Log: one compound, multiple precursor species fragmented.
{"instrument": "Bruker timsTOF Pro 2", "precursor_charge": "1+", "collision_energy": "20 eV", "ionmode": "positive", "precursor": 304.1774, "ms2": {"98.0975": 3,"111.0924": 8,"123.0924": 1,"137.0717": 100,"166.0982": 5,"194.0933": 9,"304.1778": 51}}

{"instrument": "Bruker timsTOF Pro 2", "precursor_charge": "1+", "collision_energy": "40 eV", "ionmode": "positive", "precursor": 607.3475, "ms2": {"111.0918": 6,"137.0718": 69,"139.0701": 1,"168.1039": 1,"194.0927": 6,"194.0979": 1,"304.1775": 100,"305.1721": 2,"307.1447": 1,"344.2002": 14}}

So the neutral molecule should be 303.1701 from 304.1774 as [M+H]+, 303.1701 from 607.3475 as [2M+H]+.
Formula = C15H21N5O2
Fragments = from the [2M+H]+ precursor, 304.1775 C15H22N5O2+, 194.0927 C9H12N3O2+, 137.0718 C7H9N2O+, 111.0918 C6H11N2+
Smiles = Cc1nn(C)c(C)c1C(=O)N1CCCCCC1c1ncon1
